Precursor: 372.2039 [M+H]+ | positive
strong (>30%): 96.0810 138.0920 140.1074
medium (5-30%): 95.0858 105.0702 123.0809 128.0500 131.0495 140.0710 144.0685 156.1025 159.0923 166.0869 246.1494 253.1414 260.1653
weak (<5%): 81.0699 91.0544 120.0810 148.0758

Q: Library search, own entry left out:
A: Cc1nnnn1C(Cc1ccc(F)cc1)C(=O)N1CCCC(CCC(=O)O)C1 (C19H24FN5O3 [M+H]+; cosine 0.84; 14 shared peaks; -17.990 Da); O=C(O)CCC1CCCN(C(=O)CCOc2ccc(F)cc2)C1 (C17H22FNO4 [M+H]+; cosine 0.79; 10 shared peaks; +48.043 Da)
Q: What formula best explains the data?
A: C19H25N5O3
Q: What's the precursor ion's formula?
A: C19H26N5O3+
Q: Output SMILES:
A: Cc1nnnn1C(Cc1ccccc1)C(=O)N1CCCC(CCC(=O)O)C1
Q: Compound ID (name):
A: 3-{1-[2-(5-methyl-1H-1,2,3,4-tetrazol-1-yl)-3-phenylpropanoyl]piperidin-3-yl}propanoic acid
Q: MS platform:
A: Bruker timsTOF Pro 2
Q: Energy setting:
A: 40 eV
Q: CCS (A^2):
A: 186.9
